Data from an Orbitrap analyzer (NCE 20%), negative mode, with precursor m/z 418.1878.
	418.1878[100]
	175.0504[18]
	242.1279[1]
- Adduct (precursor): [M-H]-
- Elemental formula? C23H25N5O3
- Compound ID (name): N-(4-ACETAMIDOPHENYL)-2-[3-(PIPERIDINE-1-CARBONYL)-1H-INDAZOL-1-YL]ACETAMIDE
- Structure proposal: CC(=O)Nc1ccc(NC(=O)Cn2nc(C(=O)N3CCCCC3)c3ccccc32)cc1
